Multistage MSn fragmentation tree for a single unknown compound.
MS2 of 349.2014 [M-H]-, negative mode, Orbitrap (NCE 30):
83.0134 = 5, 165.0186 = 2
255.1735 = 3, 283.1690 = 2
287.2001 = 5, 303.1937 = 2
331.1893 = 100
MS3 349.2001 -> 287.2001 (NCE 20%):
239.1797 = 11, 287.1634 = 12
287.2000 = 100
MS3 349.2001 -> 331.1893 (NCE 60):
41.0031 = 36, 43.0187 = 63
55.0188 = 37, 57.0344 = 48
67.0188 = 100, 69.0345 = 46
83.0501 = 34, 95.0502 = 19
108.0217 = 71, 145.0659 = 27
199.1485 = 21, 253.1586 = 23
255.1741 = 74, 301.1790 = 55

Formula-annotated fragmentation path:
C20H29O5- -(CH2O3)-> C19H27O2-
C20H29O5- -(H2O)-> C20H27O4-
Assigned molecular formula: C20H30O5. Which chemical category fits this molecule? Terpene lactones. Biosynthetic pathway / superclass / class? Terpenoids / Diterpenoids / Labdane diterpenoids. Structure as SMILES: OC(CC1C(=C)CCC2C(C)(CO)C(O)CCC12C)C1=CCOC1=O. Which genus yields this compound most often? Andrographis.
